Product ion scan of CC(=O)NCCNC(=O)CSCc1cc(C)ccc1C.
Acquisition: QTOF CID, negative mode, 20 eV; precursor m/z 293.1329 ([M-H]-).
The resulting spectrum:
259.145 999
143.082 621 C6H11N2O2-
101.073 424 C4H9N2O-
293.133 85 C15H21N2O2S-
174.045 71 C6H10N2O2S-
217.134 34
175.067 29
CCS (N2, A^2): 172.3
